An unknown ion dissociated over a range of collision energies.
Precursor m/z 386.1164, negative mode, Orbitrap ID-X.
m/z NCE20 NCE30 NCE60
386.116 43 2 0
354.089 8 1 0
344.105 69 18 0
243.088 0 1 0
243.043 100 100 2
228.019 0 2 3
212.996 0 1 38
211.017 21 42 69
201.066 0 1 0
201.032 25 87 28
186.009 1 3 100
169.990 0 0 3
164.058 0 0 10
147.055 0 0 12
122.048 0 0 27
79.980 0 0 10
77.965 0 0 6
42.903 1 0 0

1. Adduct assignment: [M-H]-
2. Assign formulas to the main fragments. 344.105 C17H18N3O3S-; 211.017 C8H7N2O3S-; 79.980 H2NO2S-
3. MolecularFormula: C19H21N3O4S
4. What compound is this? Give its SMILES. COc1ccc(S(=O)(=O)NCCc2c[nH]c3ccccc23)cc1NC(C)=O
